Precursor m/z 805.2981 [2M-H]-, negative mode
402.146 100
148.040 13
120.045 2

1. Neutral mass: 403.1532
2. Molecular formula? C23H21N3O4
3. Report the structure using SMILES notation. Cc1ccc(C)c(Oc2ccc(CNC(=O)Cn3c(=O)oc4ccccc43)cn2)c1
4. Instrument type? Bruker timsTOF Pro 2
5. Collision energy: 40 eV
6. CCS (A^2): 275.5
